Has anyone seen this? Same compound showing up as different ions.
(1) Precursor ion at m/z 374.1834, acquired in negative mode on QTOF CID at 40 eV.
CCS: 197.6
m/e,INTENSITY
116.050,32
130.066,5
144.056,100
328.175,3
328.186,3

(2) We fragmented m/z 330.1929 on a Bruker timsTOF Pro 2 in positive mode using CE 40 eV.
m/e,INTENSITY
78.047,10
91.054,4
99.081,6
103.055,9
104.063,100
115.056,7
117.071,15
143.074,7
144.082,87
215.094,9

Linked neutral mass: 329.1852 from 374.1834 as [M+HCOO]-; 329.1856 from 330.1929 as [M+H]+
{"formula": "C17H23N5O2", "fragments": "from the [M+HCOO]- precursor, 328.175 C17H22N5O2-; 144.056 C8H6N3-; 130.066 C9H8N-; 116.050 C8H6N-", "smiles": "CC(NC(=O)NC(C)C1CCOC1)c1ccc(-n2ccnn2)cc1"}
